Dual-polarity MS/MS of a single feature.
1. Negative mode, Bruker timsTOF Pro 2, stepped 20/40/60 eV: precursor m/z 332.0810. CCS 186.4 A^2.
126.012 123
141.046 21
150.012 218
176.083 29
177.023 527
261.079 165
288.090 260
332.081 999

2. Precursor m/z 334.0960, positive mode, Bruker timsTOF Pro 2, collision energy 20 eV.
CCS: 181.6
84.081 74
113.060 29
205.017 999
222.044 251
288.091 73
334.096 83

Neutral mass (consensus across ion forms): 333.0883 from 332.0810 as [M-H]-, 333.0887 from 334.0960 as [M+H]+
1. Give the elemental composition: C16H16ClN3O3
2. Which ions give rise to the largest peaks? from the [M-H]- precursor, 288.090 C15H15ClN3O-; 177.023 C9H6ClN2-
3. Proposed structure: CC(NC(=O)c1cnn(-c2cccc(Cl)c2)c1)(C(=O)O)C1CC1
4. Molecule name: 2-{[1-(3-chlorophenyl)-1H-pyrazol-4-yl]formamido}-2-cyclopropylpropanoic acid
